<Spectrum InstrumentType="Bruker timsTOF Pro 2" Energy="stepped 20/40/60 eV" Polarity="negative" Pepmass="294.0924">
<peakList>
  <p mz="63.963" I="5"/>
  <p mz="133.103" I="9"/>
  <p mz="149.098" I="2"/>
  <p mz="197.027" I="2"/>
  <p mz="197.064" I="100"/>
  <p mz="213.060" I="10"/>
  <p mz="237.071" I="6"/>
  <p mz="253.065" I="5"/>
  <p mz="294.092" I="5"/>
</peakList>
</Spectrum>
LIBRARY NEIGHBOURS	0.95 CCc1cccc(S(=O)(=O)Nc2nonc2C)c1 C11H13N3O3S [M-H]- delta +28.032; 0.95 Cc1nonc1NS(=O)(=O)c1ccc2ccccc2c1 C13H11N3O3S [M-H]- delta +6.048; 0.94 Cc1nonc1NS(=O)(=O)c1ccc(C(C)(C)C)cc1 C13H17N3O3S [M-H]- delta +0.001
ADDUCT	[M-H]-
FORMULA	C13H17N3O3S
FRAGMENTS	197.064 C10H13O2S-, 133.103 C10H13-, 63.963 O2S-
SMILES	c1(NS(=O)(=O)c2ccc(CC)c(CC)c2)nonc1C
